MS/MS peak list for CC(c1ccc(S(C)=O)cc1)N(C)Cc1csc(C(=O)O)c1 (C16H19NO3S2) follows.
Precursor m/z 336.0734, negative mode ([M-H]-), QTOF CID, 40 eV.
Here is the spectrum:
82.9954	0.07 = C4H3S-
97.0123	0.12 = C5H5S-
117.0710	0.11 = C9H9-
146.0950	0.05
148.0354	0.12 = C9H8S-
148.0759	0.21
149.0433	0.26 = C9H9S-
176.0563	0.06
177.0605	0.12
178.0328	0.24 = C9H8NOS-
180.0483	0.26 = C9H10NOS-
230.1020	1.00 = C14H16NS-
